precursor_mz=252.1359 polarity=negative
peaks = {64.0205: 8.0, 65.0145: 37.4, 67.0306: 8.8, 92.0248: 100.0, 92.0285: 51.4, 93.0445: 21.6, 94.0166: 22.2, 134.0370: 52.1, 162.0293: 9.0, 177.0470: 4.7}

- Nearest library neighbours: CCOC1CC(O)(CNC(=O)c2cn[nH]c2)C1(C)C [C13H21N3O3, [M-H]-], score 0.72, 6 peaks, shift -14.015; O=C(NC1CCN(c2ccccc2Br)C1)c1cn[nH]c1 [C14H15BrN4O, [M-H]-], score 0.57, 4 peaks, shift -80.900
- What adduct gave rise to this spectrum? [M-H]-
- Which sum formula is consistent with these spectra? C12H19N3O3
- The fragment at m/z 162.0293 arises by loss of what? C5H14O
- Rings/DBs: 5
- Molecular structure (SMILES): CCOC(=O)C(C)(NC(=O)c1cc[nH]n1)C(C)C
- Title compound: ethyl 2,3-dimethyl-2-[(1H-pyrazol-3-yl)formamido]butanoate
- Instrument: Bruker timsTOF Pro 2
- Collision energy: 60 eV
- Collision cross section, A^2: 161.6
